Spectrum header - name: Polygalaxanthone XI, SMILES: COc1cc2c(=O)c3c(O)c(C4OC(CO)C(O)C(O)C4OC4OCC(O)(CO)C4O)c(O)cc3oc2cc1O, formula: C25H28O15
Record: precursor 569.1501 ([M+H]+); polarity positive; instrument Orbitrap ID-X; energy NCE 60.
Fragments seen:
Dominant (> 30 %): m/z 317.0654 [C16H13O7+] 313.0707 [C17H13O6+] 287.0549 [C15H11O6+]
Intermediate (5–30 %): m/z 365.0648 [C20H13O7+] 353.0651 [C19H13O7+] 341.0652 [C18H13O7+] 337.0703 327.0859 302.0416 [C15H10O7+] 299.0547 [C16H11O6+] 298.0470 [C16H10O6+] 285.0756 [C16H13O5+] 275.0551 [C14H11O6+] 274.0475 [C14H10O6+] 271.0600 [C15H11O5+] 97.0282 [C5H5O2+] 87.0438 [C4H7O2+] 85.0281 [C4H5O2+] 69.0332 [C4H5O+] 57.0333 [C3H5O+]
